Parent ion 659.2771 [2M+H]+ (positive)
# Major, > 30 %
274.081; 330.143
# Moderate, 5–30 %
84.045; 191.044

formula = C15H18F3N3O2
fragments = 84.045 C4H6NO+
smiles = CC(C)(C)N1CC(NC(=O)c2ccncc2C(F)(F)F)CC1=O
instrument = Bruker timsTOF Pro 2
collision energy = 40 eV
ccs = 233.0
